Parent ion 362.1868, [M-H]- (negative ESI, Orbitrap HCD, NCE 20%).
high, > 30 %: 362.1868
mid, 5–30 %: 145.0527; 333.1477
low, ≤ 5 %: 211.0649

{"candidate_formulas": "C12H23F2N9O2 (-0.6 ppm), C22H25N3O2 (-1.7 ppm), C17H25F4N3O (+1.9 ppm); 21 CHNOPSFCl formulas within 5 ppm", "formula": "C22H25N3O2", "fragments": "333.1477 C20H19N3O2-, 145.0527 C9H7NO-", "rdbe": "12", "smiles": "CCOc1cccc2[nH]cc(CC(=O)NCC3(c4ccccn4)CCC3)c12", "name": "2-(4-ethoxy-1H-indol-3-yl)-N-{[1-(pyridin-2-yl)cyclobutyl]methyl}acetamide"}
